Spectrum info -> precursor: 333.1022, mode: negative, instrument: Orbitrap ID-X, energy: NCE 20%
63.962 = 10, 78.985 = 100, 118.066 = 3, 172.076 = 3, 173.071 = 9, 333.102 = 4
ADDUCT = [M-H]-
FORMULA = C15H18N4O3S
SMILES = CS(=O)(=O)C1CCN(C(=O)Cn2cc(-c3ccccc3)nn2)C1
